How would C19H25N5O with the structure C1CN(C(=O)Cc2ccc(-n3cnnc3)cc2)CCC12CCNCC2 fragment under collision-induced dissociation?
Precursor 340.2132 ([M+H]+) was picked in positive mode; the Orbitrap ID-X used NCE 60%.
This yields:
Peak m/z,norm. int.,label
70.0650,70,C4H8N+
131.0604,400,
138.1277,893,C9H16N+
155.1543,104,C9H19N2+
158.0713,83,C9H8N3+
159.0791,771,C9H9N3+
186.0663,1000,C10H8N3O+
313.2026,101,C18H25N4O+
